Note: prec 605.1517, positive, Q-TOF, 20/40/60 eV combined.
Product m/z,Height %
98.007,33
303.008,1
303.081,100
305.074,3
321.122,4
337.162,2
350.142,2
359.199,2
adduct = [2M+H]+
formula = C15H14N2O3S
fragments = 98.007 C4H4NS+
smiles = c1ccc(C(=O)OCc2cncs2)cc1N1CCCC1=O
